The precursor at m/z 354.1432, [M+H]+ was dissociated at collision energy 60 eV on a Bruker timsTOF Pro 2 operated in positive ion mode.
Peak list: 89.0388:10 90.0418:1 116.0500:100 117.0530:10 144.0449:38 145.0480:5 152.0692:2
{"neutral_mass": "353.1351", "precursor_ion": "C17H19F3N3O2+", "fragments": "144.0449 C9H6NO+, 116.0500 C8H6N+", "formula": "C17H18F3N3O2", "rdbe": "9", "groups": "amide; benzene ring; indole; piperidine; trifluoromethyl", "smiles": "c1cc(C(=O)NC2CCC(C(F)(F)F)N(C(C)=O)C2)cc2cc[nH]c12"}
